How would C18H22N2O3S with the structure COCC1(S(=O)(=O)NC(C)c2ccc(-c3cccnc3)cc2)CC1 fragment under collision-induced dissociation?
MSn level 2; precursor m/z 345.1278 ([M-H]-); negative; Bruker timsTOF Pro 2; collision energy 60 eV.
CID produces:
Peak m/z|Relative|assignment
63.9631|84|O2S-
77.9650|3|NO2S-
149.0278|100|C5H9O3S-
154.0649|40|C11H8N-
190.0543|4|C7H12NO3S-
Collision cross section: 187.6
